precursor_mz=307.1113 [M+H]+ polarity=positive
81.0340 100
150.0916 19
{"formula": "C15H18N2O3S", "fragments": "150.0916 C9H12NO+; 81.0340 C5H5O+", "groups": "ester, tertiary amine, pyrrolidine, furan, thiazole", "smiles": "CCOC(=O)c1csc(C2CCCN2Cc2ccco2)n1", "instrument": "Bruker timsTOF Pro 2", "collision_energy": "40 eV", "ccs": "171.1"}
